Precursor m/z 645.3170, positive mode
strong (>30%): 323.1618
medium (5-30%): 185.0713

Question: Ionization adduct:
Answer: [2M+H]+
Question: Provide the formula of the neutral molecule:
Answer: C17H18N6O
Question: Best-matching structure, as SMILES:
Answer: Cc1ccnn1-c1ccc(C(=O)N2CCn3c(C)nnc3C2)cc1
Question: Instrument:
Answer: Bruker timsTOF Pro 2
Question: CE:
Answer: 40 eV
Question: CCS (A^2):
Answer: 243.7
